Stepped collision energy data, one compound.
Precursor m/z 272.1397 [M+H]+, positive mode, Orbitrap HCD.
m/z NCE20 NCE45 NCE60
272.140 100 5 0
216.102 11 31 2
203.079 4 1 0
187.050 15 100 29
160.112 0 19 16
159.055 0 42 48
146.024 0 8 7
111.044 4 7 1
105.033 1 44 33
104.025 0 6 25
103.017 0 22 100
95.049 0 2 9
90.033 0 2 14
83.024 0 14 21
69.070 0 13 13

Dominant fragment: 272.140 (C15H18N3O2+) at low energy, 103.017 (C7H3O+) at high energy.
FRAGMENTS	187.050 C10H7N2O2+; 160.112 C11H14N+; 159.055 C9H7N2O+; 105.033 C7H5O+; 103.017 C7H3O+; 90.033 C6H4N+; 83.024 C3H3N2O+; 69.070 C5H9+
FORMULA	C15H17N3O2
SMILES	Cc1noc(-c2ccc(C(=O)N3CCCCC3)cc2)n1
